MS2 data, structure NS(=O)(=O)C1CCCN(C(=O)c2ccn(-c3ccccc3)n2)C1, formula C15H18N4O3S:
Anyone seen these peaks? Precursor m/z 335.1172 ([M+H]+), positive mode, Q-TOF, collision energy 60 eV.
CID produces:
77.039 5
89.039 22
115.043 2
115.053 2
116.050 82
142.053 51
143.061 12
144.045 3
171.056 100
CCS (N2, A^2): 173.7
